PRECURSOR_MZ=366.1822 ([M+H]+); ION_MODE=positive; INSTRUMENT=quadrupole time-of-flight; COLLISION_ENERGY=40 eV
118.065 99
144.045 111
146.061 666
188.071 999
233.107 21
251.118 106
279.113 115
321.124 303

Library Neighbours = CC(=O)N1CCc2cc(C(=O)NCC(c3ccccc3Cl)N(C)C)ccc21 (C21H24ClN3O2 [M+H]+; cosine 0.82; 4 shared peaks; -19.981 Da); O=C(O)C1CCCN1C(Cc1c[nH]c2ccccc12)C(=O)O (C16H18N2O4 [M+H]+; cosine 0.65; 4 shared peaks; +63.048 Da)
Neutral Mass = 365.1739
Formula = C21H23N3O3
Precursor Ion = C21H24N3O3+
Groups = amide, benzene ring
Name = 1-acetyl-N-[5-(ethylcarbamoyl)-2-methylphenyl]-2,3-dihydro-1H-indole-5-carboxamide
Smiles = CCNC(=O)c1ccc(C)c(NC(=O)c2ccc3c(c2)CCN3C(C)=O)c1
